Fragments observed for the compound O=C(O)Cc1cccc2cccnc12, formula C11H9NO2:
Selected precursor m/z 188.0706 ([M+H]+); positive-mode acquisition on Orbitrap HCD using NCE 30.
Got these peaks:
142.0653 (0.61)  160.0758 (1.00)  170.0603 (0.29)  188.0708 (0.04)
